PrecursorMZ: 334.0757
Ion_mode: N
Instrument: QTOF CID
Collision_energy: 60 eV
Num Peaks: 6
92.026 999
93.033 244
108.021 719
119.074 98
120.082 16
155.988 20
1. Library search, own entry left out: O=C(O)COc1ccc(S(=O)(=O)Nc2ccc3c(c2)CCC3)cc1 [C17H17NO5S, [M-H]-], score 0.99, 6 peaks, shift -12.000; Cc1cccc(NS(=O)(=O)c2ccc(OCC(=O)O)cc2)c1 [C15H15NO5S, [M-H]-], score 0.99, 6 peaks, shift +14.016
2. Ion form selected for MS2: [M-H]-
3. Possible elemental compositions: C16H17NO5S (+0.7 ppm), C19H14ClN3O (+1.3 ppm), C18H14N3O2P (+1.8 ppm), C12H11ClFN9 (+5.9 ppm), C9H17F3N3O5P (-8.4 ppm); 78 CHNOPSFCl formulas within 10 ppm
4. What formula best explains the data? C16H17NO5S
5. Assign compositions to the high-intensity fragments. 119.074 C8H9N-, 93.033 C6H5O-, 92.026 C6H4O-
6. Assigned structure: Cc1ccc(NS(=O)(=O)c2ccc(OCC(=O)O)cc2)cc1C
